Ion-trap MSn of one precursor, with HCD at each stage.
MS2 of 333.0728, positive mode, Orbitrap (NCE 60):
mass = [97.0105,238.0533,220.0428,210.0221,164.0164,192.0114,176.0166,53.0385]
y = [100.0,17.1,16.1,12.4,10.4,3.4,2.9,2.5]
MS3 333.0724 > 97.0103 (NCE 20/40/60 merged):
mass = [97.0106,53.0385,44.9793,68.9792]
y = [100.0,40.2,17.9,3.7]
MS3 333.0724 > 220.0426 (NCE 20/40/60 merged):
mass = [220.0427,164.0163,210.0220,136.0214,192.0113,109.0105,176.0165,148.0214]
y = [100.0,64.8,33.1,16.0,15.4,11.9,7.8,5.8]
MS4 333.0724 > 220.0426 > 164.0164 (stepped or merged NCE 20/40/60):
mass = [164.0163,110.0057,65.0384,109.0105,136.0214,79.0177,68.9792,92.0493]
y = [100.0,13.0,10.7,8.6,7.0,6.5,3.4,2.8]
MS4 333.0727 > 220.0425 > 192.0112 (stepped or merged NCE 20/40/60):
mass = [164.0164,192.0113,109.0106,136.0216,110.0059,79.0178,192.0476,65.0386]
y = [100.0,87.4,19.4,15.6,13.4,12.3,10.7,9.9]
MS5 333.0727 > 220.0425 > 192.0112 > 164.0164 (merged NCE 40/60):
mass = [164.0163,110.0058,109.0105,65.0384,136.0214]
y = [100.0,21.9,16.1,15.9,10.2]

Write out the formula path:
C16H17N2O2S2+ -(C11H12N2O2S)-> C5H5S+
C16H17N2O2S2+ -(C5H7NS)-> C11H10NO2S+ -(C3H4O)-> C8H6NOS+
C16H17N2O2S2+ -(C5H7NS)-> C11H10NO2S+ -(C2H4)-> C9H6NO2S+ -(CO)-> C8H6NOS+
1. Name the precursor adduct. [M+H]+
2. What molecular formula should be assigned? C16H16N2O2S2
3. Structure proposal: CCn1ccc2sc(C)c(C(=O)NCc3cccs3)c2c1=O
4. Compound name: 5-ETHYL-2-METHYL-4-OXO-N-[(THIOPHEN-2-YL)METHYL]-4H,5H-THIENO[3,2-C]PYRIDINE-3-CARBOXAMIDE
